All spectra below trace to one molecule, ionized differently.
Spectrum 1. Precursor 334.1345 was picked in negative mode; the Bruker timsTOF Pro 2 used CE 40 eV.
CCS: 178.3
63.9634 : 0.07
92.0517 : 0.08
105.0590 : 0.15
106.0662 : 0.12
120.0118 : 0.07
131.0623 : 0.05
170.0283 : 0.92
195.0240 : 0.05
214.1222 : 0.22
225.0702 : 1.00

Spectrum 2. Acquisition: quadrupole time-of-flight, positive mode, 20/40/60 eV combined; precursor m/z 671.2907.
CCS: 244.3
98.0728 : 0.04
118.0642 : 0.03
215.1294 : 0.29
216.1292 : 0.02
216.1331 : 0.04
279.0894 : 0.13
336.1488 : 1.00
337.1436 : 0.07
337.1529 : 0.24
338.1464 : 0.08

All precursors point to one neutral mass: 335.1418 from 334.1345 as [M-H]-, 335.1417 from 671.2907 as [2M+H]+.
Question: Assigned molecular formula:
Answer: C15H21N5O2S
Question: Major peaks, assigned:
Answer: from the [M-H]- precursor, 225.0702 C10H13N2O2S-, 170.0283 C7H8NO2S-, 106.0662 C7H8N-, 105.0590 C7H7N-, 63.9634 O2S-
Question: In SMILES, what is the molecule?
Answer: CCc1nc(CNc2cccc(S(=O)(=O)NC3CC3)c2C)n[nH]1
